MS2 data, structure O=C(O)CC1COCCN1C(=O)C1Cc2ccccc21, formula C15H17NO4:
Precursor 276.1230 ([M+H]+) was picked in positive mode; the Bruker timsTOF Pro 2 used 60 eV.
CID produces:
| m/z | rel. int. | ion |
|---|---|---|
| 77.040 | 59 | C6H5+ |
| 86.061 | 12 | C4H8NO+ |
| 91.055 | 18 | C7H7+ |
| 103.055 | 100 | C8H7+ |
| 105.070 | 18 | C8H9+ |
| 115.055 | 12 | C9H7+ |
| 117.058 | 18 | C8H7N+ |
| 130.065 | 22 | C9H8N+ |
CCS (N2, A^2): 159.4
